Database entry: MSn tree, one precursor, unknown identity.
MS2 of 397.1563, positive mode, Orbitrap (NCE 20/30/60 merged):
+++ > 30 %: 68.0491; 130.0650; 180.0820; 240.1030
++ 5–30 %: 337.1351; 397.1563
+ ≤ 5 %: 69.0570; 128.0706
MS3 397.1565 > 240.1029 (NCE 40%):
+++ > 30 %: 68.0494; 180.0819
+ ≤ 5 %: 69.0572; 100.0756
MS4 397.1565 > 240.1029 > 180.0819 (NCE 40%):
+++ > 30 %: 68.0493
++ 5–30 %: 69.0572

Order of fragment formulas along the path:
C22H22FN2O4+ -(C10H7NO)-> C12H15FNO3+ -(C2H4O2)-> C10H11FNO+
{"adduct": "[M+H]+", "formula": "C22H21FN2O4", "smiles": "COC(=O)C1CC(Oc2ccccc2F)CN1C(=O)Cc1c[nH]c2ccccc12"}
